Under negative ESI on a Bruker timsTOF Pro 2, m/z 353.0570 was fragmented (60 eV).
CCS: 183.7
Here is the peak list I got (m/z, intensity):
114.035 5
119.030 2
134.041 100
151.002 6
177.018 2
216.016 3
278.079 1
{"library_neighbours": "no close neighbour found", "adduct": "[M-H]-", "candidate_formulas": "C19H12F2N2OS (+1.2 ppm), C9H13F3N8S2 (-3.9 ppm), C15H21Cl2FO2S (+5.5 ppm), C16H16FO6P (-7.3 ppm); 144 CHNOPSFCl formulas within 10 ppm", "formula": "C19H12F2N2OS", "fragments": "216.016 C11H5FN2S-", "rdbe": "14", "smiles": "O=c1[nH]c(Cc2ccc(F)cc2)nc2scc(-c3ccc(F)cc3)c12"}
